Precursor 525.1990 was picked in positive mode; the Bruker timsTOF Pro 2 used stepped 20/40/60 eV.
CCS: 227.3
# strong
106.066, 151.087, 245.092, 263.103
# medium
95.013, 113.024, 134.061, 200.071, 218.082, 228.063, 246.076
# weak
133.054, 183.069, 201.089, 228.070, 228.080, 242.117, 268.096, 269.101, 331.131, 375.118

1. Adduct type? [2M+H]+
2. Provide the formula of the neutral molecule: C13H14N2O4
3. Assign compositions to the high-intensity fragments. 263.103 C13H15N2O4+; 246.076 C13H12NO4+; 245.092 C13H13N2O3+; 218.082 C12H12NO3+; 200.071 C12H10NO2+; 151.087 C8H11N2O+; 113.024 C5H5O3+; 106.066 C7H8N+
4. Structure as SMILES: NC(=O)Cc1ccc(NC(=O)C2(C(=O)O)CC2)cc1
